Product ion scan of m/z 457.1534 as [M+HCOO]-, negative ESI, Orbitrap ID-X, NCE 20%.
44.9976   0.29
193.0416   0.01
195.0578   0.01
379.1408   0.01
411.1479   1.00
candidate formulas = C23H25ClN2O3 (-0.4 ppm), C21H21FN4O4 (+1.2 ppm), C17H29FO8S (-3.7 ppm); 82 CHNOPSFCl formulas within 5 ppm
formula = C23H25ClN2O3
smiles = C1(CNC(=O)c2ccc3c(c2)CCC(=O)N3C)(c2ccc(Cl)cc2)CCOCC1
